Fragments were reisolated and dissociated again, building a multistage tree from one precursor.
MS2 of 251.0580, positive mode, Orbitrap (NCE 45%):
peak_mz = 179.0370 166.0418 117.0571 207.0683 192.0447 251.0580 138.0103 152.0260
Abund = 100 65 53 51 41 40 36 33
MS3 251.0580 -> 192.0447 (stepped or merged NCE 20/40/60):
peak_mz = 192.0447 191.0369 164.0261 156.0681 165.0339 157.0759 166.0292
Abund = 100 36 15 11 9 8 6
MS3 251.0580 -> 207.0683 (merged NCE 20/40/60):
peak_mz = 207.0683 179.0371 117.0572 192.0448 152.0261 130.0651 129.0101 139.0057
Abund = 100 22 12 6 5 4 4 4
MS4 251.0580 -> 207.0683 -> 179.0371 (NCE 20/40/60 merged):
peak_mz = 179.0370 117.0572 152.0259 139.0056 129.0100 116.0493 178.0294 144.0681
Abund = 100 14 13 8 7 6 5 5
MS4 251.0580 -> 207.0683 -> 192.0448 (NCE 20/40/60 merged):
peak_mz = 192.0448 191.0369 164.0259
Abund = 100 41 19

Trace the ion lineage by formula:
C12H12ClN2O2+ -(C2H3O2)-> C10H9ClN2+
C12H12ClN2O2+ -(CO2)-> C11H12ClN2+ -(C2H4)-> C9H8ClN2+
C12H12ClN2O2+ -(CO2)-> C11H12ClN2+ -(CH3)-> C10H9ClN2+
Adduct: [M+H]+
Formula: C12H11ClN2O2
Smiles: CCc1c(C(=O)O)cnn1-c1ccc(Cl)cc1
